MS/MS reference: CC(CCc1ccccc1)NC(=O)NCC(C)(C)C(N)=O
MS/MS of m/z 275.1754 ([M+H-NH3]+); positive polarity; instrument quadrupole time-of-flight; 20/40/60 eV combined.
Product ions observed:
69.034	22 C4H5O+
72.081	538 C4H10N+
91.054	656 C7H7+
98.060	43 C5H8NO+
100.076	999 C5H10NO+
133.102	28 C10H13+
143.082	250 C6H11N2O2+
247.181	212 C15H23N2O+
275.176	385 C16H23N2O2+
CCS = 161.8
